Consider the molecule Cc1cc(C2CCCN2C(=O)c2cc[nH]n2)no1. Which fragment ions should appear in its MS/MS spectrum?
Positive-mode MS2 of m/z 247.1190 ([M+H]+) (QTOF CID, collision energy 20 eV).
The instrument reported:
DOMINANT | 70.0655; 95.0244; 164.0823; 247.1192
INTERMEDIATE | 136.0763; 153.1025
MINOR | 111.0922; 188.0827
